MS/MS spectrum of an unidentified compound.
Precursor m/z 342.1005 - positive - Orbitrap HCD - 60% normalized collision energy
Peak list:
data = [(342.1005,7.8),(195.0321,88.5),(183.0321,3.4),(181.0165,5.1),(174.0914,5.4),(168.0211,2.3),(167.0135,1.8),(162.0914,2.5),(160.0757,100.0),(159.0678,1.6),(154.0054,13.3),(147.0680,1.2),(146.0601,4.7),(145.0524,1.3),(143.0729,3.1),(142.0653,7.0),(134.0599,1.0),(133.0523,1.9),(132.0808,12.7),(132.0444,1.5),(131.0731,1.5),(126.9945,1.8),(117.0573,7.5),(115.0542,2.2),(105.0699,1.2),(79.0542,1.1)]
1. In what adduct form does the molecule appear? [M+H]+
2. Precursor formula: C18H17ClN3O2+
3. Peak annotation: 195.0321 C9H8ClN2O+; 181.0165 C8H6ClN2O+; 174.0914 C11H12NO+; 160.0757 C10H10NO+; 154.0054 C7H5ClNO+; 142.0653 C10H8N+; 132.0808 C9H10N+; 117.0573 C8H7N+
4. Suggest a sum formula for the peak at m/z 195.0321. C9H8ClN2O+
5. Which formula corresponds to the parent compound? C18H16ClN3O2
6. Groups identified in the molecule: aniline nitrogen, benzene ring, pyridine, piperidine, aryl chloride
7. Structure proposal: c1cc(Cl)cc2oc(N3CC4CC(C3)c3cccc(=O)n3C4)nc12
